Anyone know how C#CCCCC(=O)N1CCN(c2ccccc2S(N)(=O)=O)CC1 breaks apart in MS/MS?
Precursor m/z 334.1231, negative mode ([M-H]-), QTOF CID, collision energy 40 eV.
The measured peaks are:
| MZ | Int. | label |
| --- | --- | --- |
| 77.965 | 11 | NO2S- |
| 110.059 | 46 |  |
| 131.062 | 11 | C8H7N2- |
| 136.077 | 7 | C8H10NO- |
| 171.022 | 7 | C6H7N2O2S- |
| 199.054 | 11 | C8H11N2O2S- |
| 240.081 | 100 | C10H14N3O2S- |
| 240.117 | 11 | C11H18N3OS- |
